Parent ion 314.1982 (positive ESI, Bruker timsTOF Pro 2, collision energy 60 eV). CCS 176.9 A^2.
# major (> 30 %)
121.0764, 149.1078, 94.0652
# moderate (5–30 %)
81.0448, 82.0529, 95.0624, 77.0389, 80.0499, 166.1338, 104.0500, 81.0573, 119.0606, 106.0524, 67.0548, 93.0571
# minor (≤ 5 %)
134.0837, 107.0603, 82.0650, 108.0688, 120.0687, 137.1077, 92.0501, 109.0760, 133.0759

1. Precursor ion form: [M+H]+
2. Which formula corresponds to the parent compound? C17H23N5O
3. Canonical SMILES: O=C(C1CCc2[nH]ncc2C1)N1CCC(Cc2ncc[nH]2)CC1
4. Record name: 5-{4-[(1H-imidazol-2-yl)methyl]piperidine-1-carbonyl}-4,5,6,7-tetrahydro-1H-indazole
